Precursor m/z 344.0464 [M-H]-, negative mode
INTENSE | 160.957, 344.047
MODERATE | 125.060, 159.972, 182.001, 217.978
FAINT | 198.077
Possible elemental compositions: C15H17Cl2NO4 (+0.6 ppm), C12H16N3O5PS (-3.3 ppm), C12H16ClF3NO3P (+8.2 ppm), C11H7N9O5 (-9.7 ppm), C11H12F5N3O2S (-9.7 ppm); 106 CHNOPSFCl formulas within 10 ppm
Which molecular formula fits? C15H17Cl2NO4
Formula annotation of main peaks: 217.978 C8H6Cl2NO2-, 182.001 C8H5ClNO2-, 160.957 C6H3Cl2O-, 125.060 C7H9O2-
Present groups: carboxylic acid; amide; benzene ring; aryl chloride
Q: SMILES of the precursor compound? O=C(COc1cc(Cl)ccc1Cl)NC1CCC(C(=O)O)CC1
State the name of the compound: 4-[2-(2,5-dichlorophenoxy)acetamido]cyclohexane-1-carboxylic acid
Which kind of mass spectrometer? Bruker timsTOF Pro 2
Which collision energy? 20 eV
Collision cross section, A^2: 188.2
